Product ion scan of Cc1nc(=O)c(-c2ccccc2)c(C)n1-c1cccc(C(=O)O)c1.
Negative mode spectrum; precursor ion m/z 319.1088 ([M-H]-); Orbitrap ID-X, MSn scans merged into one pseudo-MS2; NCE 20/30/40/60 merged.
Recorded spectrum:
tall (over 30%): m/z 199.0877 [C12H11N2O-]
medium (5 to 30%): m/z 41.9984 [CNO-]; 115.0554; 116.0507; 275.1190 [C18H15N2O-]; 319.1088 [C19H15N2O3-]
short (up to 5%): m/z 40.0191; 117.0347; 191.0865; 233.1083 [C16H13N2-]
